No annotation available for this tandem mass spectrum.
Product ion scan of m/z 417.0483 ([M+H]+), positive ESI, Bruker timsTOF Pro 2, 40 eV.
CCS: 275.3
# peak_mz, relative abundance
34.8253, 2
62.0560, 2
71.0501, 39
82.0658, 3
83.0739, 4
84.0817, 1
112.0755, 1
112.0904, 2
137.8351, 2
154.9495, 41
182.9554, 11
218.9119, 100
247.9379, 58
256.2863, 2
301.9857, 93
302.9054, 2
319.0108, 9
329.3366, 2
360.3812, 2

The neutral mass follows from [M+H]+ as 417.0483 - 1.0073 = 416.0410 Da.
Elemental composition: C16H21BrN2O4S, +1.2 ppm, RDBE 7.
Breaking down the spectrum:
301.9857 C11H13BrNO2S+, loss of C5H9NO2
247.9379 C7H7BrNO2S+, loss of C9H15NO2
218.9119 C6H4BrO2S+, loss of C10H18N2O2
154.9495 C6H4Br+, loss of C10H18N2O4S
71.0501 C4H7O+, loss of C12H15BrN2O3S
Fragment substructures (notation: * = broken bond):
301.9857 *C1CCCN(S(=O)(=O)c2ccc(Br)cc2)C1
218.9119 *S(=O)(=O)c1ccc(Br)cc1
154.9495 *c1ccc(Br)cc1
71.0501 *C1CCCO1
We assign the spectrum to N-[1-(4-bromobenzenesulfonyl)piperidin-3-yl]oxolane-2-carboxamide, formula C16H21BrN2O4S, SMILES O=C(NC1CCCN(S(=O)(=O)c2ccc(Br)cc2)C1)C1CCCO1.
